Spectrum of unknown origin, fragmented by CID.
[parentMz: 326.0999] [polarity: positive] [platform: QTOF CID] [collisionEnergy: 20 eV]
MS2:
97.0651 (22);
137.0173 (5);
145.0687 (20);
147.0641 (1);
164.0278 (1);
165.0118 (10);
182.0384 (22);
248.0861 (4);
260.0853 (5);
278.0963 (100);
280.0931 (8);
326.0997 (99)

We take [M+H]+, so the intact neutral weighs 326.0999 - 1.0073 = 325.0926 Da.
Searched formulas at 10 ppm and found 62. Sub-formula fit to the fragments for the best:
C7H16F4N5O3P -0.2 ppm, 100%
C9H14F3N7OS -2.0 ppm, 100%
C14H19N3O2S2 +2.3 ppm, 99%
C13H21ClFNO3S +3.5 ppm, 100%
C9H11F4N7O2 +4.9 ppm, 100%
Fragment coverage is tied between C14H19N3O2S2 and C9H11F4N7O2; the assignment is C14H19N3O2S2 (+2.3 ppm, RDBE 7).
Product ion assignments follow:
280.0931 C13H18N3S2+, loss of CH2O2
278.0963 C13H16N3O2S+, loss of methanethiol (CH4S)
260.0853 C13H14N3OS+, loss of CH6OS
182.0384 C7H8N3OS+, loss of C7H12OS
165.0118 C7H5N2OS+, loss of C7H15NOS
145.0687 C7H13OS+, loss of C7H7N3OS
97.0651 C6H9O+, loss of C8H11N3OS2
Fragment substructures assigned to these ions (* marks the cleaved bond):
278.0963 *C1(CNC(=O)Cc2cn3ccsc3n2)CCOCC1
182.0384 *NC(=O)Cc1cn2ccsc2n1
165.0118 *C(=O)Cc1cn2ccsc2n1
145.0687 *CC1(SC)CCOCC1
The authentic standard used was 2-{imidazo[2,1-b][1,3]thiazol-6-yl}-N-{[4-(methylsulfanyl)oxan-4-yl]methyl}acetamide, C14H19N3O2S2, SMILES CSC1(CNC(=O)Cc2cn3ccsc3n2)CCOCC1.
